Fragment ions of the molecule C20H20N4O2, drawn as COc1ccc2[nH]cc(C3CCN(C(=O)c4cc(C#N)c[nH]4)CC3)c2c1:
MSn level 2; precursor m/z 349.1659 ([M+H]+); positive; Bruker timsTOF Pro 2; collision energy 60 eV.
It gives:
82.065 (22) (C5H8N+) | 84.081 (100) (C5H10N+) | 91.029 (27) (C5H3N2+) | 93.058 (23) (C6H7N+) | 117.058 (19) (C8H7N+) |
119.025 (60) (C6H3N2O+) | 133.053 (31) | 136.076 (81)
CCS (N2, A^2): 183.9
